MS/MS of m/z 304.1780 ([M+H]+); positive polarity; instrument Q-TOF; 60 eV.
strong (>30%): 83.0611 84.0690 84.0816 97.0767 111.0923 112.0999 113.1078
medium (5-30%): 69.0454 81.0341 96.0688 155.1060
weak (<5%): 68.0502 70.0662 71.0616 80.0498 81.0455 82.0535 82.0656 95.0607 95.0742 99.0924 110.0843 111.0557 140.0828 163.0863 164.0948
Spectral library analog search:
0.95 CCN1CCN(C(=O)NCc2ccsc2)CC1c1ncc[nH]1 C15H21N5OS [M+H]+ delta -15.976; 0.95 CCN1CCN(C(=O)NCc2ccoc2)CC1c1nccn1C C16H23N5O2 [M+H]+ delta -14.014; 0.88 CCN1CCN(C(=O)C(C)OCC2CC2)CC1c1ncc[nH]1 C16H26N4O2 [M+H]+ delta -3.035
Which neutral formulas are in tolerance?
C15H21N5O2 (+4.0 ppm), C12H25ClF3N3 (+6.0 ppm), C10H22ClN9 (+6.8 ppm); 16 CHNOPSFCl formulas within 10 ppm
Top-ranked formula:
C15H21N5O2
Parent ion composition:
C15H22N5O2+
Which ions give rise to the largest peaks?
112.0999 C6H12N2+, 111.0923 C6H11N2+, 97.0767 C5H9N2+, 84.0816 C5H10N+, 84.0690 C4H8N2+
Annotation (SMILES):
CCN1CCN(C(=O)NCc2ccoc2)CC1c1ncc[nH]1
